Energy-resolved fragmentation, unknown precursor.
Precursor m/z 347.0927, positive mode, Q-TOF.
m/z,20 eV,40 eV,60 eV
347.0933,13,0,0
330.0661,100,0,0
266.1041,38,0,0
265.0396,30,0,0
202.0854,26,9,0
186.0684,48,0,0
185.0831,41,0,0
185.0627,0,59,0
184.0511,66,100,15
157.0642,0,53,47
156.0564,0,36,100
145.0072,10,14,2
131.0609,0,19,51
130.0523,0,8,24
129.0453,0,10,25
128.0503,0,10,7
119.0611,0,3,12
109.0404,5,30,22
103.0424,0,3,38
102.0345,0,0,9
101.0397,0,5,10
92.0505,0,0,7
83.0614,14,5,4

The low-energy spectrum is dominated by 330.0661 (C14H12N5O3S+), the high-energy spectrum by 156.0564 (C9H6N3+).
Q: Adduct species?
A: [M+H]+
Q: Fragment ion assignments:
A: 330.0661 C14H12N5O3S+; 265.0396 C10H9N4O3S+; 185.0831 C10H9N4+; 184.0511 C10H6N3O+; 156.0564 C9H6N3+; 145.0072 C4H5N2O2S+; 128.0503 C9H6N+; 83.0614 C4H7N2+
Q: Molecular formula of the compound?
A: C14H14N6O3S
Q: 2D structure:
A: Cn1cc(S(=O)(=O)Nc2ccccc2-n2ccc(C(N)=O)n2)cn1
